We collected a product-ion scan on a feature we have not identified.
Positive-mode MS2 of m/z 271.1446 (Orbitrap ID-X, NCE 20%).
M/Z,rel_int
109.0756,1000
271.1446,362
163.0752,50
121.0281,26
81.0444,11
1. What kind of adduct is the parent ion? [M+H]+
2. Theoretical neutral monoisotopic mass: 270.1368
3. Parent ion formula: C16H19N2O2+
4. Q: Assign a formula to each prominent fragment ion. 163.0752 C10H11O2+; 109.0756 C6H9N2+
5. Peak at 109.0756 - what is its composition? C6H9N2+
6. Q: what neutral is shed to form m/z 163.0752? C6H8N2
7. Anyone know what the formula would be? C16H18N2O2
8. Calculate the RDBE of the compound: 9
9. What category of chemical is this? Organooxygen compounds / Carbonyl compounds
10. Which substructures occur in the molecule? ketone; benzene ring; imidazole
11. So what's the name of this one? ciproxifan
12. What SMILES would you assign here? O=C(c1ccc(OCCCc2cnc[nH]2)cc1)C1CC1
